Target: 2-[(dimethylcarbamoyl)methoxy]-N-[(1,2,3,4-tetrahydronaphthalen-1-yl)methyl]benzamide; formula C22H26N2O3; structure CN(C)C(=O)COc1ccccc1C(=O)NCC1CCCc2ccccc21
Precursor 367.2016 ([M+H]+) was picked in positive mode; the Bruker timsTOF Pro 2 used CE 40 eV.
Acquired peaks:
{"msms": [[86.0602, 789, "C4H8NO+"], [117.0699, 137, "C9H9+"], [135.0447, 499, "C8H7O2+"], [145.1020, 939, "C11H13+"], [178.0871, 999, "C10H12NO2+"], [206.0818, 626, "C11H12NO3+"]]}
